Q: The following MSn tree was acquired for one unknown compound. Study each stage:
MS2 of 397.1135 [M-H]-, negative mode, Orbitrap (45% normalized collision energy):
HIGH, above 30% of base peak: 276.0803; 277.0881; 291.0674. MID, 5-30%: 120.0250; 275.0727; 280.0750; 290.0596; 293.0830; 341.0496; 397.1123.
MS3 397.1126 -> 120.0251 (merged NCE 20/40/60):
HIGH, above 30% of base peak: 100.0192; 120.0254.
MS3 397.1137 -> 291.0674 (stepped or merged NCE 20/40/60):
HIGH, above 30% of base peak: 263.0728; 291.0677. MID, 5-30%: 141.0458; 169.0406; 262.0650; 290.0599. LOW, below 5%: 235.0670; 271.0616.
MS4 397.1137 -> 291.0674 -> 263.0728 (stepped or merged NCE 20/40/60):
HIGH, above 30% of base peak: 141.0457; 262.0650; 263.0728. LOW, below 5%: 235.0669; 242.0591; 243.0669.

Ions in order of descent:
C20H18FN4O2S- -(C13H15N3O2S)-> C7H3FN-
Formula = C20H19FN4O2S
Smiles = CC(C)(C)S(=O)(=O)c1ccc2nccc(Nc3n[nH]c4ccc(F)cc34)c2c1
